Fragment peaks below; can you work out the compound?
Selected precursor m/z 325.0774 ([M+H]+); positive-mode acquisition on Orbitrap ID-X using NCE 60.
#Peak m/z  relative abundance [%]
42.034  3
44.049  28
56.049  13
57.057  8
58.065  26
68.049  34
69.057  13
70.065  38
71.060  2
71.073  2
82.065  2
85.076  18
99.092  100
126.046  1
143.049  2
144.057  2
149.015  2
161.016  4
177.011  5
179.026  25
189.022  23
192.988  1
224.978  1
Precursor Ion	C15H18ClN2O2S+
Fragments	99.092 C5H11N2+, 85.076 C4H9N2+, 70.065 C4H8N+, 69.057 C4H7N+, 68.049 C4H6N+, 58.065 C3H8N+, 56.049 C3H6N+, 44.049 C2H6N+
Formula	C15H17ClN2O2S
Rdbe	8
Class	Naphthalene sulfonic acids and derivatives
Groups	secondary amine, sulfonamide, benzene ring, aryl chloride
Smiles	O=S(=O)(c1cccc2c(Cl)cccc12)N1CCCNCC1
Name	ML-9 free base
